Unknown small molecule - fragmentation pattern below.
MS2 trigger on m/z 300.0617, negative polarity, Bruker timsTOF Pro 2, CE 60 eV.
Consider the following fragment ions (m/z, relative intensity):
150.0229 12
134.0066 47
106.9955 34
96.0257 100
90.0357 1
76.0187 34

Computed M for [M-H]-: 300.0617 + 1.0073 = 301.0690
Formula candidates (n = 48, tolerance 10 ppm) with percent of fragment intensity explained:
C15H12FN3OS +1.5 ppm, 100%
C12H10F3N3O3 +5.2 ppm, 100%
C8H9F2N9S +6.7 ppm, 100%
C11H12FN3O6 -6.8 ppm, 100%
NOTE: C15H12FN3OS and C12H10F3N3O3 tie on coverage -> reporting C15H12FN3OS (+1.5 ppm, RDBE 11)
Explaining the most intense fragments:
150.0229 C7H3FN2O-, loss of C8H8NS
134.0066 C7H4NS-, loss of C8H7FN2O
96.0257 C5H3FN-, loss of C10H8N2OS
76.0187 C5H2N-, loss of C10H9FN2OS
Explained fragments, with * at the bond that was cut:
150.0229 *C(=O)NC(*)c1cncc(F)c1
134.0066 *c1ccc2ncsc2c1
96.0257 *c1cncc(F)c1
76.0187 *c1cncc(*)c1
Formula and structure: C15H12FN3OS; O=C(NC(C)c1cncc(F)c1)c1ccc2ncsc2c1
